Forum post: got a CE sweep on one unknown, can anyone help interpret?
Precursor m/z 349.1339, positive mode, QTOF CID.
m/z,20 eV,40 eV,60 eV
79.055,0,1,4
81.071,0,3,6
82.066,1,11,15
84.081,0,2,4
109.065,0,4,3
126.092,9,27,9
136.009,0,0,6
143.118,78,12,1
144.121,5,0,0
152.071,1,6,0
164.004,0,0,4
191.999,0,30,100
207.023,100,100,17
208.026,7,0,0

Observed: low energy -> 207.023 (C9H7N2O2S+) base peak; high energy -> 191.999 (C8H4N2O2S+) base peak.
adduct: [M+H]+
fragments: 207.023 C9H7N2O2S+; 191.999 C8H4N2O2S+; 143.118 C7H15N2O+; 126.092 C7H12NO+; 82.066 C5H8N+
formula: C16H20N4O3S
smiles: COc1cccc2sc(NC(=O)N3CCC(CC(N)=O)CC3)nc12
